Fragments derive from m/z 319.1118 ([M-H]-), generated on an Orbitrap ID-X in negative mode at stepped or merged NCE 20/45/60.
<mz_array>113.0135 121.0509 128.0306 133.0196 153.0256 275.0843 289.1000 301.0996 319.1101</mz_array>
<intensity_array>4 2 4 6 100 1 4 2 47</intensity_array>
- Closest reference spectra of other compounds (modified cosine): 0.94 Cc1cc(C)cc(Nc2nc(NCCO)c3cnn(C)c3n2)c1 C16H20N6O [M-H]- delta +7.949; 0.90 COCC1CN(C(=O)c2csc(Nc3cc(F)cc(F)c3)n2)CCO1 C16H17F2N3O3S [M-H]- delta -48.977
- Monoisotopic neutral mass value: 320.1197
- Possible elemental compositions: C14H14F2N6O (-2.0 ppm), C9H14F6N6 (+2.1 ppm), C11H20F4N2O2S (+2.9 ppm), C16H23ClF2S (+4.3 ppm); 31 CHNOPSFCl formulas within 5 ppm
- Elemental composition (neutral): C14H14F2N6O
- Substructure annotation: alcohol, aniline nitrogen, benzene ring, pyrazole, pyrimidine, aryl fluoride
- SMILES: Cn1ncc2c(NCCO)nc(Nc3ccc(F)c(F)c3)nc21
- What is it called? 2-((6-((3,4-difluorophenyl)amino)-1-methyl-1H-pyrazolo[3,4-d]pyrimidin-4-yl)amino)ethanol
